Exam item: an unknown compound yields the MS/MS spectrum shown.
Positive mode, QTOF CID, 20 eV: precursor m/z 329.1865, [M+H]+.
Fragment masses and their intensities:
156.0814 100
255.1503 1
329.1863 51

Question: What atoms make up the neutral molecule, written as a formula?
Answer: C19H24N2O3
Question: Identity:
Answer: methyl 2-(3-{[(2-methylquinolin-6-yl)methyl]amino}oxan-3-yl)acetate
Question: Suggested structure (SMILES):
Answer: COC(=O)CC1(NCc2ccc3nc(C)ccc3c2)CCCOC1
